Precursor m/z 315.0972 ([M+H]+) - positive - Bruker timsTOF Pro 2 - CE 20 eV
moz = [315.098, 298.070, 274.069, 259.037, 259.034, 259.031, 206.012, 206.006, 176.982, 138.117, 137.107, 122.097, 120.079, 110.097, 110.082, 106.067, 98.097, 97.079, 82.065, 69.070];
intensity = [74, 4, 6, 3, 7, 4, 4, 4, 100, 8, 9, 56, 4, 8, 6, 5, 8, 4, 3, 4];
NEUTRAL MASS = 314.0901
PRECURSOR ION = C14H17F2N2O2S+
FRAGMENTS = 298.070 C14H14F2NO2S+; 176.982 C6H3F2O2S+; 138.117 C8H14N2+; 137.107 C8H13N2+; 110.097 C7H12N+; 98.097 C6H12N+; 82.065 C5H8N+; 69.070 C5H9+
NEUTRAL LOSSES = H3N (ammonia) to 298.070
FORMULA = C14H16F2N2O2S
RDBE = 7
GROUPS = nitrile, sulfonamide, benzene ring, aryl fluoride
SMILES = CC(C1CC1)N(CCC#N)S(=O)(=O)c1cccc(F)c1F
